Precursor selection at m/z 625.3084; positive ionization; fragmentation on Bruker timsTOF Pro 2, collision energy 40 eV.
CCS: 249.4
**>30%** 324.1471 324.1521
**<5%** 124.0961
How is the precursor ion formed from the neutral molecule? [2M+Na]+. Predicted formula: C17H20FN3O. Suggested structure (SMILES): Cc1nn(Cc2cccc(F)c2)c(C)c1C1CCCC(=O)N1.
